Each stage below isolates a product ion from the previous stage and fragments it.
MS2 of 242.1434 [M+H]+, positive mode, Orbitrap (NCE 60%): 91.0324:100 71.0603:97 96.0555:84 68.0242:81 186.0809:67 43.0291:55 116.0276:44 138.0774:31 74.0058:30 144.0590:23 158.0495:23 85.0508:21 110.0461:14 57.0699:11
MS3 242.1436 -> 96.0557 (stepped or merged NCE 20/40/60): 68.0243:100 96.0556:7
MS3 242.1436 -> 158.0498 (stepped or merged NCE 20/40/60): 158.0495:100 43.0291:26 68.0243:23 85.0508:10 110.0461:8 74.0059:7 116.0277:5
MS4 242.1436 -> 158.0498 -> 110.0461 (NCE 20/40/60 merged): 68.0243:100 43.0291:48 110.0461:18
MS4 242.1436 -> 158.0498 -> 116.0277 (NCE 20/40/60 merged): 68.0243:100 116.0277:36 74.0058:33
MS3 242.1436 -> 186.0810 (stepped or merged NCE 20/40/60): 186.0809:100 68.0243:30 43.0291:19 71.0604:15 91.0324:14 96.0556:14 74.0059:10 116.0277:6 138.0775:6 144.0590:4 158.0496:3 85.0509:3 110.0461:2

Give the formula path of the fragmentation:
C10H20N5S+ -(C6H12)-> C4H8N5S+ -(CH4S)-> C3H4N5+
C10H20N5S+ -(C6H12)-> C4H8N5S+ -(CH2N2)-> C3H6N3S+
C10H20N5S+ -(C4H8)-> C6H12N5S+
{"formula": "C10H19N5S", "smiles": "CCNc1nc(NC(C)(C)C)nc(SC)n1", "name": "Terbutryn"}
